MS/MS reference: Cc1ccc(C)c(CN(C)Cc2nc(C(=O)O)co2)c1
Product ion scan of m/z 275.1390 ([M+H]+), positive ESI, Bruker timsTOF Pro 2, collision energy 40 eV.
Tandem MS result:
> 91.0550 15 [C7H7+],
> 103.0546 2 [C8H7+],
> 104.0623 2 [C8H8+],
> 117.0709 5 [C9H9+],
> 119.0866 100 [C9H11+]
Collision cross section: 163.8
